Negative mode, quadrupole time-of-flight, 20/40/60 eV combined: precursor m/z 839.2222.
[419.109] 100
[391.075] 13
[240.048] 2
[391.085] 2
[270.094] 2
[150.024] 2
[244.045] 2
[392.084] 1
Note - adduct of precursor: [2M-H]-
Monoisotopic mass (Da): 420.1155
Provide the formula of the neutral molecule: C20H21FN2O5S
Rings/DBs: 11
Structural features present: amide; sulfonamide; benzene ring; morpholine; aryl fluoride
Elucidated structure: O=C(NC1CCOc2ccccc21)c1ccc(F)c(S(=O)(=O)N2CCOCC2)c1
